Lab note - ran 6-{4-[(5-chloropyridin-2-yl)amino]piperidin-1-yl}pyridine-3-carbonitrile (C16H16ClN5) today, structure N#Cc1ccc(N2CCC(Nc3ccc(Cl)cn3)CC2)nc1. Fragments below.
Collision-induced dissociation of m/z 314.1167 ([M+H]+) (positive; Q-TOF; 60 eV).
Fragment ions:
strong (>30%): 103.030 [C6H3N2+] 132.056 [C7H6N3+]
medium (5-30%): 76.019 [C5H2N+] 105.045 [C6H5N2+] 131.061 [C8H7N2+] 144.056 [C8H6N3+] 156.055 [C9H6N3+] 157.064 [C9H7N3+] 158.072 [C9H8N3+]
weak (<5%): 78.035 [C5H4N+] 92.037 [C5H4N2+] 111.995 [C5H3ClN+] 130.040 [C7H4N3+] 141.046 [C9H5N2+] 143.050 170.072 [C10H8N3+]
